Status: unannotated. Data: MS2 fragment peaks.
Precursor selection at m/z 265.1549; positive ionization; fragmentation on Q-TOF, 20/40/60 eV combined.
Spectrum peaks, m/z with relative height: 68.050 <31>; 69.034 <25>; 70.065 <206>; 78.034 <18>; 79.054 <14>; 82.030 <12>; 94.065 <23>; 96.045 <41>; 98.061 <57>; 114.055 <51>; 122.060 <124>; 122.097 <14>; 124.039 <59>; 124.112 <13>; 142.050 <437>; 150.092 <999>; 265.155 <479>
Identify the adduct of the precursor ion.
[M+H]+
What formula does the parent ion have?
C14H21N2O3+
Give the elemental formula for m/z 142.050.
C6H8NO3+
What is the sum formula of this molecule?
C14H20N2O3
Present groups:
carboxylic acid, amide, pyrrolidine
Structure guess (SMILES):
O=C(O)C1CCN(C(=O)c2cc(C)n(CC)c2C)C1
